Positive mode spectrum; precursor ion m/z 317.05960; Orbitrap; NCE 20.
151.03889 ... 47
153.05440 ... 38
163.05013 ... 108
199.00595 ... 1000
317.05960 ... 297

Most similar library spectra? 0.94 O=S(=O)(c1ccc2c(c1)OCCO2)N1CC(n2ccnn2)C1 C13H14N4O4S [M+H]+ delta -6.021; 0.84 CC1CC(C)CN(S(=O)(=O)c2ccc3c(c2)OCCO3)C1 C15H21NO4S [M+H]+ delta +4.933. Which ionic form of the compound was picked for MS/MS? [M+H]+. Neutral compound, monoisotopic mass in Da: 316.0518. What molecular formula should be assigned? C15H12N2O4S. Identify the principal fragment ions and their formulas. 199.00595 C8H7O4S+. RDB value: 11. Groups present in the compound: benzene ring, imidazole. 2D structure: O=S(=O)(c1ccc2c(c1)OCCO2)n1cnc2ccccc21.
